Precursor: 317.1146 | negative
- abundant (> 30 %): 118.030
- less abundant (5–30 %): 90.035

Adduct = [M-H]-
Formula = C16H18N2O5
Groups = carboxylic acid, amide, nitrile, benzene ring
Name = 2-[2-(4-cyanophenoxy)-N-(oxan-4-yl)acetamido]acetic acid
Smiles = N#Cc1ccc(OCC(=O)N(CC(=O)O)C2CCOCC2)cc1
Instrument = Bruker timsTOF Pro 2
Collision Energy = 60 eV
Ccs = 177.8
